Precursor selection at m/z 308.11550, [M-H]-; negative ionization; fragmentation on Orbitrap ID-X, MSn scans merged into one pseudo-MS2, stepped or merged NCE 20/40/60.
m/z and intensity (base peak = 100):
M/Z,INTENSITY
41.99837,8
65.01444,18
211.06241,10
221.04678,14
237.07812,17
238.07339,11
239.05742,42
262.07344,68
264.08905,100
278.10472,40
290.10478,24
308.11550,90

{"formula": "C16H15N5O2", "diagnostic_ions": "41.99837 = cyanate", "rdbe": "12", "smiles": "c1(=O)nc(-c2ccccc2)[nH]c2nc(N3CCOCC3)ncc12"}
